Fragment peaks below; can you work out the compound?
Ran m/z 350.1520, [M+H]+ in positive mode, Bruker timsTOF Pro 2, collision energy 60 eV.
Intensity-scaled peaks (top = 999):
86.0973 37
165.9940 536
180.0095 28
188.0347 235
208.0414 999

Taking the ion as [M+H]+, the neutral mass is 350.1520 - 1.0073 = 349.1447 Da.
Mass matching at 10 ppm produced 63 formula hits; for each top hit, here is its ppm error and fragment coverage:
C12H23F4N3O2S 0.0 ppm, 100%
C17H20FN3O4 +2.7 ppm, 100%
C14H25Cl2N5O +3.2 ppm, 100%
C15H22F3N3OS +3.3 ppm, 100%
C13H19N9OS +4.0 ppm, 100%
Coverage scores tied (C15H22F3N3OS, C17H20FN3O4); formula set to C15H22F3N3OS (+3.3 ppm, RDBE 5).
Fragment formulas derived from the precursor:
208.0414 C8H9F3NS+, loss of C7H14N2O
165.9940 C5H3F3NS+, loss of C10H20N2O
86.0973 C5H12N+, loss of C10H11F3N2OS; leucine/isoleucine immonium
For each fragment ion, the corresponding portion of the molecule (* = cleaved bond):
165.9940 *C(*)c1nc(C(F)(F)F)cs1
86.0973 *C(N)CC(C)C
The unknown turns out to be (2S)-2-amino-4-methyl-1-{3-[4-(trifluoromethyl)-1,3-thiazol-2-yl]piperidin-1-yl}pentan-1-one; its formula is C15H22F3N3OS and its SMILES is CC(C)CC(N)C(=O)N1CCCC(c2nc(C(F)(F)F)cs2)C1.
